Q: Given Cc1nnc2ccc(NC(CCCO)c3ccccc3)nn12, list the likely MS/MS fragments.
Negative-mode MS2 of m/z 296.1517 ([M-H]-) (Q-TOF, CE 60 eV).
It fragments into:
strong (>30%): 133.0523 [C6H5N4-]
medium (5-30%): 89.0152 105.0456 106.0422
Collision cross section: 171.9
